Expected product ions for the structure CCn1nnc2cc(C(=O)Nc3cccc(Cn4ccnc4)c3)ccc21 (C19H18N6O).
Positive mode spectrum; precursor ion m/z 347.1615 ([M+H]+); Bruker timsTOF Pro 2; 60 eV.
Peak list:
strong (>30%): 132.045 118.029 77.039 168.081 104.050
medium (5-30%): 167.073 178.065 151.054
